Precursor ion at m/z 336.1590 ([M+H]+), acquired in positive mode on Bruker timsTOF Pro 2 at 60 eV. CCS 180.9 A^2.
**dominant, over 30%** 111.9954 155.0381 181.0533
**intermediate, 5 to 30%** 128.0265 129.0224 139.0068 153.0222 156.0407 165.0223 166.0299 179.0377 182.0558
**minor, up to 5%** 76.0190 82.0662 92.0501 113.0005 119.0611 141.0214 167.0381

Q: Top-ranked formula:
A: C16H22ClN5O
Q: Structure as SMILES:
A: N#CCCN(C)C(=O)CCN1CCN(c2cc(Cl)ccn2)CC1
Q: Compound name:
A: 3-[4-(4-chloropyridin-2-yl)piperazin-1-yl]-N-(2-cyanoethyl)-N-methylpropanamide
